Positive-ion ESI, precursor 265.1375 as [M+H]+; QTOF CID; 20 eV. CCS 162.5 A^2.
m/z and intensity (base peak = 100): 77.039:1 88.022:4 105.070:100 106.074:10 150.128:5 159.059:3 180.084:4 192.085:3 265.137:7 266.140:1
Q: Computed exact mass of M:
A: 264.1296
Q: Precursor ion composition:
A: C14H21N2OS+
Q: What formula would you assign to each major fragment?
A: 150.128 C10H16N+; 105.070 C8H9+; 88.022 C3H6NS+
Q: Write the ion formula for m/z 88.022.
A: C3H6NS+
Q: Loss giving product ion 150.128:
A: C4H5NOS
Q: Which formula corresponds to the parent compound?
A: C14H20N2OS
Q: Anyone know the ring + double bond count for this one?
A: 6
Q: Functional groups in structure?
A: amide, secondary amine, thioether, benzene ring
Q: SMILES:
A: C(C)N(Cc1ccccc1C)C(=O)C1CSCN1
